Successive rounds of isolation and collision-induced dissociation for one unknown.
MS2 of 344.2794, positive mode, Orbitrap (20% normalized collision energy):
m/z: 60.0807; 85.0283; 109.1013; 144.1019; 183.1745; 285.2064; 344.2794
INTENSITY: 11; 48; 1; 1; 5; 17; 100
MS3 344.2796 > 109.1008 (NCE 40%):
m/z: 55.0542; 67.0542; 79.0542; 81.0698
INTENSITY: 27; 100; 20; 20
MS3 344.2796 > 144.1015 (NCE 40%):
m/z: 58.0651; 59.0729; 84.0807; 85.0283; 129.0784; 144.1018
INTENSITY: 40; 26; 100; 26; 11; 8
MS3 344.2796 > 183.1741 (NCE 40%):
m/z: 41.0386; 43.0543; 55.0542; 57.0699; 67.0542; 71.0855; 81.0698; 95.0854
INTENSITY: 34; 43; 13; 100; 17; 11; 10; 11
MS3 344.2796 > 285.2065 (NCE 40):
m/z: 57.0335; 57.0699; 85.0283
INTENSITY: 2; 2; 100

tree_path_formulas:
C19H38NO4+ -(C11H25NO4)-> C8H13+
C19H38NO4+ -(C12H24O2)-> C7H14NO2+
C19H38NO4+ -(C7H15NO3)-> C12H23O+
C19H38NO4+ -(C3H9N)-> C16H29O4+
{"adduct": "[M]+", "formula": "C19H38NO4+", "np_class": "Fatty acids / Fatty esters", "name": "Lauroylcarnitine", "smiles": "CCCCCCCCCCCC(=O)OC(CC(=O)O)C[N+](C)(C)C", "main_genus": "Homo"}
